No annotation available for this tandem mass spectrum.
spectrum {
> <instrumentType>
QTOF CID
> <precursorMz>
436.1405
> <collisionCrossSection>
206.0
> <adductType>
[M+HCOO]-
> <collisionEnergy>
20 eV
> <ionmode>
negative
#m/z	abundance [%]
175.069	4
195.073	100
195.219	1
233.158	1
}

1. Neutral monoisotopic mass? 391.1420
2. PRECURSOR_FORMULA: C20H18F4N5O2-
3. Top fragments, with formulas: 195.073 C10H9F2N2-
4. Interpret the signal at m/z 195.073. C10H9F2N2-
5. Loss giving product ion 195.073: C10H9F2N3O2
6. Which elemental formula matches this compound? C19H17F4N5
7. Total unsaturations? 12
8. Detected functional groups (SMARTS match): secondary amine, benzene ring, imidazole
9. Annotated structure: CC(NCc1nc2ccccc2n1C(F)F)c1nc2ccccc2n1C(F)F
